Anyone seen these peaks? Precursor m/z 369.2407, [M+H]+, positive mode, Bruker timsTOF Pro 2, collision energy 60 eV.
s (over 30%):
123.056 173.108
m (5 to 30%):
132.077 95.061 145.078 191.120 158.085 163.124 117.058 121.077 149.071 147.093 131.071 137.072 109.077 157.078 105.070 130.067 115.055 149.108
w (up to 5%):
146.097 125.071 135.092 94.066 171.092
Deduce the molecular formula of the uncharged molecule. C20H28N6O. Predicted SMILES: Cn1cc(C(=O)NCc2nnc(C3CC3)n2C2CC2)c(C2CCCCC2)n1.
